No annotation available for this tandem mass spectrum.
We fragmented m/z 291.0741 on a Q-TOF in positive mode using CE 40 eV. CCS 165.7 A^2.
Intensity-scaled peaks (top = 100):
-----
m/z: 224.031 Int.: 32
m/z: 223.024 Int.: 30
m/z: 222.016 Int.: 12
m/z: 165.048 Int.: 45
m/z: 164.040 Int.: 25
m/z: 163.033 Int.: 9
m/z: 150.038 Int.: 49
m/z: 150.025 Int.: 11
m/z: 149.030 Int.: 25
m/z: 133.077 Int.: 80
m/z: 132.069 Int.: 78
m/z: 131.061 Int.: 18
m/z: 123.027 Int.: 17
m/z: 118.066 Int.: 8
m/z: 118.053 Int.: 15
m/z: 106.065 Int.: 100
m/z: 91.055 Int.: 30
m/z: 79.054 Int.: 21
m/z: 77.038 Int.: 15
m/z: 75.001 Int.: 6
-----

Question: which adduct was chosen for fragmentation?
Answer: [M+H]+
Question: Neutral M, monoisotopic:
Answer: 290.0660
Question: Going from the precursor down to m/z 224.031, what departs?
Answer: C4H5N
Question: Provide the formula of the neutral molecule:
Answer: C13H14N4S2
Question: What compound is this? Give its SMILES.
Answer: Cc1ccc(Nc2nnc(SCCCC#N)s2)cc1
Question: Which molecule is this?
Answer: 4-({5-[(4-methylphenyl)amino]-1,3,4-thiadiazol-2-yl}sulfanyl)butanenitrile
